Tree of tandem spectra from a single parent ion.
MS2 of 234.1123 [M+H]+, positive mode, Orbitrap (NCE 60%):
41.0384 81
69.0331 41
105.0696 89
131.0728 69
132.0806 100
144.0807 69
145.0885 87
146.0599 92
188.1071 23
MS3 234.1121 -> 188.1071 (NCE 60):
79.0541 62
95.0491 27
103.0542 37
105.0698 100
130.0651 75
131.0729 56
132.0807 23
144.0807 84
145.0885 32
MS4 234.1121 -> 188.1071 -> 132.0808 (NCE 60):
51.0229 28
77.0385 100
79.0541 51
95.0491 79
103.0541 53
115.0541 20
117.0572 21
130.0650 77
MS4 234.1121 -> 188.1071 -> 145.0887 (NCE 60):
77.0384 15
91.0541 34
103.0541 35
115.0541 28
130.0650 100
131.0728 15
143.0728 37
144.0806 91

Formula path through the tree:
C13H16NO3+ -(CH2O2)-> C12H14NO+ -(C3H4O)-> C9H10N+
C13H16NO3+ -(CH2O2)-> C12H14NO+ -(C2H3O)-> C10H11N+
What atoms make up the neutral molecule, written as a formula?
C13H15NO3
Top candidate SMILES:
Cc1ccc(N2CCC(C(=O)O)C2=O)cc1C
